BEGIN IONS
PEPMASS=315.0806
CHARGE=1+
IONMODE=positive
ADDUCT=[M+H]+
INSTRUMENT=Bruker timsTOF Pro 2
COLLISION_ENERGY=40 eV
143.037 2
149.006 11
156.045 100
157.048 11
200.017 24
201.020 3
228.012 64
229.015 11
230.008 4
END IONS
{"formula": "C16H14N2O3S", "smiles": "O=C(c1csc(-c2cc3ccccc3o2)n1)N1CCOCC1"}
